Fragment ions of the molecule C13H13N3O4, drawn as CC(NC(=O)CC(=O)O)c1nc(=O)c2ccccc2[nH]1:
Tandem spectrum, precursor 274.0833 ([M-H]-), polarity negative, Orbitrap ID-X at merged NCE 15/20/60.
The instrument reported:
m/z 41.998: 204 CNO-,
m/z 145.041: 169 C8H5N2O-,
m/z 188.082: 455 C10H10N3O-,
m/z 230.092: 1000 C12H12N3O2-
